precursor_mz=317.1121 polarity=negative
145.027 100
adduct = [M+HCOO]-
formula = C13H15F3N2O
groups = urea, benzene ring, trifluoromethyl
smiles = C(=O)(NCc1ccc(C(F)(F)F)cc1)NCC1CC1
instrument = Bruker timsTOF Pro 2
collision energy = 60 eV
ccs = 172.9
